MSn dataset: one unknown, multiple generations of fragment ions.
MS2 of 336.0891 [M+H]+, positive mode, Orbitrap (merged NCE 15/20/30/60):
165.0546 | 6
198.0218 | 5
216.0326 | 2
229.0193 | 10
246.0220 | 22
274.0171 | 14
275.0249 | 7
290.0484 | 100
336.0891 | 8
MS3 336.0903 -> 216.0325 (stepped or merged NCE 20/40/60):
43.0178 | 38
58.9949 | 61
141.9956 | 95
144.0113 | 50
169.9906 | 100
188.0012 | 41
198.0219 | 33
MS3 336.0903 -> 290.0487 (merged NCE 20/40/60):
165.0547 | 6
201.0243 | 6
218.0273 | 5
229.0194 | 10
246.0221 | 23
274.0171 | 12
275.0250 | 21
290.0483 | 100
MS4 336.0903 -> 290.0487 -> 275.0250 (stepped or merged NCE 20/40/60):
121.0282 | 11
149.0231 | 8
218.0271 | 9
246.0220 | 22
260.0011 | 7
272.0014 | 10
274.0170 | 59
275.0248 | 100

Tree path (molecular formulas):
C16H18NO5S+ -(C2H6O)-> C14H12NO4S+ -(CH3)-> C13H9NO4S+
Q: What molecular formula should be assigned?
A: C16H17NO5S
Q: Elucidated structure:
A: c1cc(OC)c(OC)cc1C(=O)c1sc(C)nc1C(=O)OCC
